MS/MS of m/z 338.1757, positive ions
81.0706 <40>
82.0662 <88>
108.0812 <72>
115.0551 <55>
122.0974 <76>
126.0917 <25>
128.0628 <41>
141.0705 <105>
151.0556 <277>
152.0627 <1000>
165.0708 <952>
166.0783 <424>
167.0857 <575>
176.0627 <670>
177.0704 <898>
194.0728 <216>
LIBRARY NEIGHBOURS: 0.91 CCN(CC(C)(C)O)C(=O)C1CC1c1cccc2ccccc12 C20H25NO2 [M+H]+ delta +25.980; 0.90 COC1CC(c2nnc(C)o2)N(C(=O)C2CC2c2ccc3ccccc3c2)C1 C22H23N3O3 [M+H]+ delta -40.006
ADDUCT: [M+H]+
CANDIDATE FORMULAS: C21H23NO3 (+1.9 ppm), C9H23F4N7S (+3.7 ppm), C15H25F2NO5 (-4.9 ppm), C12H28N5O2PS (-5.1 ppm), C10H23N7O6 (-7.6 ppm); 36 CHNOPSFCl formulas within 10 ppm
FORMULA: C21H23NO3
FRAGMENTS: 194.0728 C14H10O+; 177.0704 C14H9+; 176.0627 C14H8+; 167.0857 C13H11+; 166.0783 C13H10+; 165.0708 C13H9+; 152.0627 C12H8+; 151.0556 C12H7+
SMILES: CC1CN(C(=O)C2CC2c2ccc3ccccc3c2)CC1CC(=O)O
INSTRUMENT: Bruker timsTOF Pro 2
COLLISION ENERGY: 60 eV
CCS: 187.5
